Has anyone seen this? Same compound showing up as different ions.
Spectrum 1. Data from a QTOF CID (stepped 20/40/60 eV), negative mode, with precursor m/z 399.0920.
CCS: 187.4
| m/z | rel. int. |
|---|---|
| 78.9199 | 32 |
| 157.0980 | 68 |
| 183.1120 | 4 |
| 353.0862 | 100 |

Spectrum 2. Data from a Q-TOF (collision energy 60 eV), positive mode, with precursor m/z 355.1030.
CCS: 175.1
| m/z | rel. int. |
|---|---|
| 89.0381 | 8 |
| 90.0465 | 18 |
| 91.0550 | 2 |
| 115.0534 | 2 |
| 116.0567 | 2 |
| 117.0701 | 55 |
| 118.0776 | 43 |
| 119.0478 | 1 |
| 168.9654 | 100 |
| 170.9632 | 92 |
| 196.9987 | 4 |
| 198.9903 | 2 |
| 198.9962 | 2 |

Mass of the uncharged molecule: 354.0938 from 399.0920 as [M+HCOO]-, 354.0957 from 355.1030 as [M+H]+.
Question: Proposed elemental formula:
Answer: C16H23BrN2O2
Question: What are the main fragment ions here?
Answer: from the [M+HCOO]- precursor, 353.0862 C16H22BrN2O2-; 183.1120 C9H15N2O2-; 157.0980 C7H13N2O2-; 78.9199 Br-
Question: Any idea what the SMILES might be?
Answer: CC(Cc1ccc(Br)cc1)NC(=O)CNC(=O)C(C)(C)C
